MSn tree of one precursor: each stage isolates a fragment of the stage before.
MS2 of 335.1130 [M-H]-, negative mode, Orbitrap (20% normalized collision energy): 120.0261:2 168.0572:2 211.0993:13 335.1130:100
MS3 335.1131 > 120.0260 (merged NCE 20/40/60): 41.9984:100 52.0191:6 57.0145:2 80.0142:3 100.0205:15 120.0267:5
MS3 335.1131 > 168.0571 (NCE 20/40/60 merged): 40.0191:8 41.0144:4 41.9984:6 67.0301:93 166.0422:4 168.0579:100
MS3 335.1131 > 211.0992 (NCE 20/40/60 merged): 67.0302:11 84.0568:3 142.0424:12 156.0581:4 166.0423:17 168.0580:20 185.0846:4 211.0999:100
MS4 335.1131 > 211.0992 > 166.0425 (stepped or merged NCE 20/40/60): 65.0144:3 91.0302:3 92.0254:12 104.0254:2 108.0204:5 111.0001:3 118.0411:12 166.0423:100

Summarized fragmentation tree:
C13H15F4N4O2- -(CH4F4O2)-> C12H11N4-
Formula: C13H16F4N4O2
Smiles: C1CN(c2nc(C)c(F)c(=O)[nH]2)CCN1C(=O)CCC(F)(F)F
